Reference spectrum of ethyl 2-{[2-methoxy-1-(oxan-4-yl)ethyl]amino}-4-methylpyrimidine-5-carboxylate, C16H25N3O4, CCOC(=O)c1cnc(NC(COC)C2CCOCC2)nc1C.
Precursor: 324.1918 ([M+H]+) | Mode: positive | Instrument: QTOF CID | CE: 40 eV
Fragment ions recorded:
77.0391 16
81.0703 33
83.0498 23
91.0548 20
93.0704 15
136.0511 23
154.0616 90
166.0615 100
182.0929 24
194.0928 43
246.1243 18
264.1347 63
Ion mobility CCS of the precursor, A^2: 181.9
